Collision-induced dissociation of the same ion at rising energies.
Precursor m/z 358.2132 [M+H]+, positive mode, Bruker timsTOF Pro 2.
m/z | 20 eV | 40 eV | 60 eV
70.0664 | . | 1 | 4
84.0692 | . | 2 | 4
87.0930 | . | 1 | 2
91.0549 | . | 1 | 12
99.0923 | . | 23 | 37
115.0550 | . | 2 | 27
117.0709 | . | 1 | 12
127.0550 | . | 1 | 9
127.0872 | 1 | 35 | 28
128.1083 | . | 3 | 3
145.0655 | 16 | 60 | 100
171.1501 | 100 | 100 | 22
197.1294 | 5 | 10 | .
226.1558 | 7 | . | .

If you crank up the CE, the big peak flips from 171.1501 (C9H19N2O+) to 145.0655 (C10H9O+).
1. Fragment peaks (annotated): 171.1501 C9H19N2O+; 145.0655 C10H9O+; 127.0872 C6H11N2O+; 117.0709 C9H9+; 115.0550 C9H7+; 99.0923 C5H11N2+; 91.0549 C7H7+
2. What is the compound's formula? C20H27N3O3
3. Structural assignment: Cc1c(CNC(=O)N2CCN(CC3CCOC3)CC2)oc2ccccc12
